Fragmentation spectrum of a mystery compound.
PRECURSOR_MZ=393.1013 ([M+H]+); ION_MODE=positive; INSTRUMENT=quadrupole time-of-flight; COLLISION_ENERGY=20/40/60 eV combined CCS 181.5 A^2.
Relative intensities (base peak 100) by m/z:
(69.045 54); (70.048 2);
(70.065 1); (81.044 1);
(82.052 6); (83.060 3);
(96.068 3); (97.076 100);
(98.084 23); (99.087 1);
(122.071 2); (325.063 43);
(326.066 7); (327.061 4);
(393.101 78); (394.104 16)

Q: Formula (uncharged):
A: C15H16F4N4O2S
Q: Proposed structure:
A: CN1CCN(S(=O)(=O)c2cc(C(F)(F)F)ccc2F)CC1c1ncc[nH]1
